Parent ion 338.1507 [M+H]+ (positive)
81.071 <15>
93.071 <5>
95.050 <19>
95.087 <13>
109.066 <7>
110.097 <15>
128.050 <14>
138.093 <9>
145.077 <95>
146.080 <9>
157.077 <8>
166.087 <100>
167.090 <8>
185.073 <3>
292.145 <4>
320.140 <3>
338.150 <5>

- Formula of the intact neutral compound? C19H19N3O3
- Note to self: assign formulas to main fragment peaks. 166.087 C9H12NO2+, 145.077 C9H9N2+, 95.050 C6H7O+
- Can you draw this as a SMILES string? C1CCCC2C(=O)N(CC(=O)Nc3ccc4ccccc4n3)C(=O)C12
- Instrument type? Bruker timsTOF Pro 2
- CE: 40 eV
- CCS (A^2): 181.8
